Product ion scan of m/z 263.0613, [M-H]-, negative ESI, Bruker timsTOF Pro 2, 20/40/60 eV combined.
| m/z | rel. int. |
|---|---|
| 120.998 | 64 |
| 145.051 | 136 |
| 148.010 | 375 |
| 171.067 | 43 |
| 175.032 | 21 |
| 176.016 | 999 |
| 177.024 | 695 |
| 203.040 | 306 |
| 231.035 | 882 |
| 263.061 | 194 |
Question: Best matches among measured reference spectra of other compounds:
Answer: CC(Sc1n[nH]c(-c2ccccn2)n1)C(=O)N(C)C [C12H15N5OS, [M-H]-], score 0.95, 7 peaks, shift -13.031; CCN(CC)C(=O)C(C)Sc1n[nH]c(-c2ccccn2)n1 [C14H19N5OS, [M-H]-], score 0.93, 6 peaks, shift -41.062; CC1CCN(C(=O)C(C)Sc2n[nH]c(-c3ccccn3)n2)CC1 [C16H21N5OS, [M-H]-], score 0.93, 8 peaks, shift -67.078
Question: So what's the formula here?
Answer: C11H12N4O2S
Question: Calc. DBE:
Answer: 8
Question: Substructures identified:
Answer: ester, methoxy, thioether, pyridine
Question: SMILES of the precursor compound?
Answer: COC(=O)C(C)Sc1n[nH]c(-c2cccnc2)n1
